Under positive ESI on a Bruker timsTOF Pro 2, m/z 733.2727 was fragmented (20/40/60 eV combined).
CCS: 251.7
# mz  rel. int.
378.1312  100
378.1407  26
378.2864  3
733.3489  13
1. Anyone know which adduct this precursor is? [2M+Na]+
2. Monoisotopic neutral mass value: 355.1420
3. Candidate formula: C20H21NO5
4. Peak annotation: 378.1312 C20H21NNaO5+
5. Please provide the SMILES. COc1ccc2c(c1)CC(C(=O)NCC(C(=O)O)c1ccccc1)CO2
